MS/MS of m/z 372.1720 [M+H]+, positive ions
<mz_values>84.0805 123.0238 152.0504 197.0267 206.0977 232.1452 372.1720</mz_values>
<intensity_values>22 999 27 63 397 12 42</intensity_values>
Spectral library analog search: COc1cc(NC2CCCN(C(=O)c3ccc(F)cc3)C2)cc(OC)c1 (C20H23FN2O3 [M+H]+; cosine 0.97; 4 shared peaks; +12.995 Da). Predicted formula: C20H22FN3O3. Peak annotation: 206.0977 C12H13FNO+, 123.0238 C7H4FO+. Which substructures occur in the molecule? amide, benzene ring, piperidine, aryl fluoride. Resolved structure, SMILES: O=C(NC1CCN(C(=O)c2ccccc2F)CC1)c1onc2c1CCCC2. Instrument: Orbitrap ID-X. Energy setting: 30% (normalized).
